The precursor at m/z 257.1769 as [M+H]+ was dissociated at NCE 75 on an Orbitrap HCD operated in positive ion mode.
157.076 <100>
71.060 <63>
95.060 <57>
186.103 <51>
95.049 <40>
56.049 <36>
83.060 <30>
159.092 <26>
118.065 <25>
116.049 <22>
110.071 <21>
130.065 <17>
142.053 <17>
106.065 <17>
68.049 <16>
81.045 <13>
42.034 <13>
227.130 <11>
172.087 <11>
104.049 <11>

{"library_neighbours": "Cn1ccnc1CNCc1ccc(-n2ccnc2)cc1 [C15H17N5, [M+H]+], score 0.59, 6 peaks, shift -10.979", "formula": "C15H20N4", "smiles": "CCN(c1ccccc1)c1cc(=NC)n(C)c(C)n1"}
